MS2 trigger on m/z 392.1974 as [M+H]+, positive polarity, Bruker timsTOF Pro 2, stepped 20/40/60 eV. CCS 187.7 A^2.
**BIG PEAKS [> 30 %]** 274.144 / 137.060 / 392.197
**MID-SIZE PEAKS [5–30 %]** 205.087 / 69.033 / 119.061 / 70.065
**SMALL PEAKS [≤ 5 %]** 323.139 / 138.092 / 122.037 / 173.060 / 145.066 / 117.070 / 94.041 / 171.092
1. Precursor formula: C23H26N3O3+
2. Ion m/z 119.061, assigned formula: C7H7N2+
3. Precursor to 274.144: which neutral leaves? C7H6N2
4. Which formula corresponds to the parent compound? C23H25N3O3
5. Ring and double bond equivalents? 13
6. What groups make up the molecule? ester; methoxy; tertiary amine; benzene ring; pyrrolidine; imidazole
7. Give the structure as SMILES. COc1cc(CN2CCCC2c2nc3ccccc3[nH]2)ccc1OC(=O)C1CC1
